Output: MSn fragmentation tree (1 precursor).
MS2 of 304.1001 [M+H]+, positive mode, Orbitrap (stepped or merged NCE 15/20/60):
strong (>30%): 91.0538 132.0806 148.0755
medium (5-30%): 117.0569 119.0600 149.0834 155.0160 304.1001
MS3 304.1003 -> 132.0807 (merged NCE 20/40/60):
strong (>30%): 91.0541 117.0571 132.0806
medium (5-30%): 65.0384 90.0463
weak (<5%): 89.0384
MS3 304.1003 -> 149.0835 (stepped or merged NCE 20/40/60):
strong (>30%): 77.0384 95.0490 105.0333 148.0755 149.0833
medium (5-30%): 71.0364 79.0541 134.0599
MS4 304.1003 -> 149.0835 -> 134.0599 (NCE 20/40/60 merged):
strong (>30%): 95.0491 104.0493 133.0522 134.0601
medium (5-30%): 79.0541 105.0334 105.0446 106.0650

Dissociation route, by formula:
C16H18NO3S+ -(C7H8O3S)-> C9H10N+
C16H18NO3S+ -(C7H7O2S)-> C9H11NO+ -(CH3)-> C8H8NO+
FORMULA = C16H17NO3S
SMILES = Cc1ccc(S(=O)(=O)N(C)CC(=O)c2ccccc2)cc1
